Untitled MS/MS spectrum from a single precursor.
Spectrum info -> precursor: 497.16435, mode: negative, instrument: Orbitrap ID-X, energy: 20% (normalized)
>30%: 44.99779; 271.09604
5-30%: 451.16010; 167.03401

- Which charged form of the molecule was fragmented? [M+HCOO]-
- Exact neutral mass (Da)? 452.1682
- Write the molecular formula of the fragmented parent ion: C23H29O12-
- Fragment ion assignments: 451.16010 C22H27O10-; 271.09604 C16H15O4-; 167.03401 C8H7O4-; 44.99779 CHO2-
- What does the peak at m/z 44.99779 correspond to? CHO2-
- Characteristic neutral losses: CH2O2 (formic acid from the adduct) to 451.16010
- Which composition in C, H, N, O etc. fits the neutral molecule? C22H28O10
- How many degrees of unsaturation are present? 9
- Which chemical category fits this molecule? 1-benzopyrans
- Classification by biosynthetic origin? Polyketides / Chromanes / Chromones
- Which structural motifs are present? alcohol, methoxy, glycoside, benzene ring
- Connectivity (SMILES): COc1c2c(cc3oc(C)cc(=O)c13)OC(C(C)(C)OC1OC(CO)C(O)C(O)C1O)C2
- Molecule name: 5-O-Methylvisammioside
- Reference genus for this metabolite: Saposhnikovia
